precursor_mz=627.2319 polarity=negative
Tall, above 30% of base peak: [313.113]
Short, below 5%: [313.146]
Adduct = [2M-H]-
Formula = C16H18N4OS
Instrument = Bruker timsTOF Pro 2
Collision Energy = 20 eV
Ccs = 270.0
